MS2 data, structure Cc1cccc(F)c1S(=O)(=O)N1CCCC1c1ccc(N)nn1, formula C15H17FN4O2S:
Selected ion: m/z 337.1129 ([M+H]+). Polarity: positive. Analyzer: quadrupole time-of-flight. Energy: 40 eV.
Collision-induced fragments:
mz,intensity,formula
109.045,26,C7H6F+
133.064,35,
134.072,28,C7H8N3+
135.078,21,
136.087,46,C7H10N3+
146.072,42,
148.088,100,
173.008,47,C7H6FO2S+
CCS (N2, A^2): 172.6
